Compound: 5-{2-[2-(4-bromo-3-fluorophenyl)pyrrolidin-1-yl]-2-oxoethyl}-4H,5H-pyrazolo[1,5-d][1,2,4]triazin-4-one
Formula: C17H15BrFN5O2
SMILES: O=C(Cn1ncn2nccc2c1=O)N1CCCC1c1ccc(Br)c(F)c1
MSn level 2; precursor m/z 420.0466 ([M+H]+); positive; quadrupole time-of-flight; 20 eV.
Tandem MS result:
# HIGH [above 30% of base peak]
149.046, 177.041, 244.014, 420.047
# LOW [below 5%]
226.988
CCS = 183.2
